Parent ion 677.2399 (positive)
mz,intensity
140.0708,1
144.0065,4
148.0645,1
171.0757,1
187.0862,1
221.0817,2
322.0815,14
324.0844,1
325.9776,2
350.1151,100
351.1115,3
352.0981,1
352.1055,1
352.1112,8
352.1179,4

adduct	[2M+Na]+
neutral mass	327.1253
formula	C14H21N3O4S
smiles	CCOc1ncccc1C(=O)N1CCCN(S(C)(=O)=O)CC1
instrument	Bruker timsTOF Pro 2
collision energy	60 eV
ccs	238.9
